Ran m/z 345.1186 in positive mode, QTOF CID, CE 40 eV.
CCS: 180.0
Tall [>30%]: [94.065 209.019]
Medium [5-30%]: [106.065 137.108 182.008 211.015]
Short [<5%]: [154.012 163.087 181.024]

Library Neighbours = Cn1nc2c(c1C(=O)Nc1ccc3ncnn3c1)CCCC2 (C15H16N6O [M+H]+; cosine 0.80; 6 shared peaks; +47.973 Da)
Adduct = [M+H]+
Neutral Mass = 344.1107
Candidate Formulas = C11H25ClN4O2S2 (+1.7 ppm), C15H20O9 (+1.7 ppm), C17H17FN4OS (+1.8 ppm), C11H16N6O7 (+9.5 ppm); 78 CHNOPSFCl formulas within 10 ppm
Formula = C17H17FN4OS
Fragments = 209.019 C9H6FN2OS+; 137.108 C8H13N2+; 106.065 C7H8N+; 94.065 C6H8N+
Groups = urea, benzene ring, pyridine, thiazole, aryl fluoride
Name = 3-(5-fluoro-4-methyl-1,3-benzothiazol-2-yl)-1-methyl-1-[2-(pyridin-2-yl)ethyl]urea
Smiles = Cc1c(F)ccc2sc(NC(=O)N(C)CCc3ccccn3)nc12
